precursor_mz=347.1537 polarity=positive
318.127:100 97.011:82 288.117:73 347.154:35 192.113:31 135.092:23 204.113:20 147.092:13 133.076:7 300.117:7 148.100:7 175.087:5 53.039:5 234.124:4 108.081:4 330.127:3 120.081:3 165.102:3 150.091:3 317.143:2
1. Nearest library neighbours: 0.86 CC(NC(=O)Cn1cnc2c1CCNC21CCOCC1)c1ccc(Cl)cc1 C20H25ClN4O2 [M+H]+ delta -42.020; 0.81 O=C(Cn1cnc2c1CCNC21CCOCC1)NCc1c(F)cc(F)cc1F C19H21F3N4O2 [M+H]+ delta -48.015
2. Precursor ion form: [M+H]+
3. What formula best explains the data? C17H22N4O2S
4. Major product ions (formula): 318.127 C16H20N3O2S+; 288.117 C15H18N3OS+; 97.011 C5H5S+
5. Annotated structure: O=C(CN1CCc2[nH]cnc2C12CCOCC2)NCc1cccs1
6. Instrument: Orbitrap ID-X, MSn scans merged into one pseudo-MS2
7. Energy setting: stepped or merged NCE 20/30/40/60
